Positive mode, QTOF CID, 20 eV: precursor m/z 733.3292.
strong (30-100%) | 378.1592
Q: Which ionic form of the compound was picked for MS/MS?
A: [2M+Na]+
Q: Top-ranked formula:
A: C20H22FN3O2
Q: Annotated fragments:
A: 378.1592 C20H22FN3NaO2+
